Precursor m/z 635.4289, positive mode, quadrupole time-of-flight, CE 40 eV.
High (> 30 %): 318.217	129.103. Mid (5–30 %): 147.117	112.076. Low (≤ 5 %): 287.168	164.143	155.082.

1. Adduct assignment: [2M+H]+
2. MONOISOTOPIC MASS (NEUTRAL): 317.2103
3. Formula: C18H27N3O2
4. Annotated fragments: 318.217 C18H28N3O2+, 164.143 C11H18N+, 147.117 C11H15+, 129.103 C6H13N2O+, 112.076 C6H10NO+
5. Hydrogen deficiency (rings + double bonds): 7
6. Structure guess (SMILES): Cc1cc(C)cc(CC(C)NC(=O)NC2CCC(=O)N(C)C2)c1
